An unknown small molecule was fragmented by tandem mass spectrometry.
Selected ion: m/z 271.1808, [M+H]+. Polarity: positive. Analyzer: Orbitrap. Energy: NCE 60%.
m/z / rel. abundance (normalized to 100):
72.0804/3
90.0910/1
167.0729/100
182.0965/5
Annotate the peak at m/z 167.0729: C12H9N+
Give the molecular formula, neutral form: C17H22N2O
Double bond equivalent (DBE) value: 8
What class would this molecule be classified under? Benzylethers
Identify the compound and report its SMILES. CN(C)CCOC(C)(c1ccccc1)c1ccccn1
Substance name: UNII-WC177DTO9Q
